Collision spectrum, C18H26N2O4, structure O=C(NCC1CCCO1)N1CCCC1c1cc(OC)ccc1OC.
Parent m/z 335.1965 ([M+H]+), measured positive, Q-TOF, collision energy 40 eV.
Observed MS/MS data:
ms2 = {234.1136: (332, "C13H16NO3+"), 206.1180: (103, "C12H16NO2+"), 205.0867: (86, "C12H13O3+"), 191.1073: (999, "C12H15O2+"), 190.0630: 166, 189.0918: (67, "C12H13O2+"), 176.0834: (291, "C11H12O2+"), 165.0557: 310, 163.0761: (82, "C10H11O2+"), 161.0608: (92, "C10H9O2+"), 160.0889: (299, "C11H12O+"), 159.0811: (102, "C11H11O+"), 151.0765: (903, "C9H11O2+"), 149.0605: (192, "C9H9O2+"), 137.0605: (198, "C8H9O2+"), 123.0814: (85, "C8H11O+"), 121.0658: (578, "C8H9O+"), 102.0925: (443, "C5H12NO+"), 91.0552: (91, "C7H7+"), 85.0661: (383, "C5H9O+")}
Ion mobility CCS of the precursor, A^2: 178.6
